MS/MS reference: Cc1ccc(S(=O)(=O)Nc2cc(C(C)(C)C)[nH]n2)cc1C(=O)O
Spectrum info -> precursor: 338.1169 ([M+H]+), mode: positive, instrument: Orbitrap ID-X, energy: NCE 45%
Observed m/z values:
{57.0696, 0.20}, {118.0409, 0.13}, {124.0865, 1.00}, {138.1023, 0.34}, {139.1101, 0.69}, {149.1072, 0.20}, {172.0868, 0.18}, {183.0109, 0.15}, {208.0216, 0.16}, {228.1494, 0.30}, {272.1395, 0.19}, {338.1166, 0.34}
